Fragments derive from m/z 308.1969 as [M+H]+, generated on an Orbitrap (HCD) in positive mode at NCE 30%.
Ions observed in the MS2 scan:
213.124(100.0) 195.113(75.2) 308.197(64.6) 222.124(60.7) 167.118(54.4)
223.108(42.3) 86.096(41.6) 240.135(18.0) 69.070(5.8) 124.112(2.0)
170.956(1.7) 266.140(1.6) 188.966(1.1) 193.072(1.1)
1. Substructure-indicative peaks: 86.096 = leucine/isoleucine immonium
2. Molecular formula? C16H25N3O3
3. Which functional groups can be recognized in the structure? amide, imide, urea
4. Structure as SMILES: CC1CCCCC12NC(=O)N(CC(=O)NC1CCCC1)C2=O
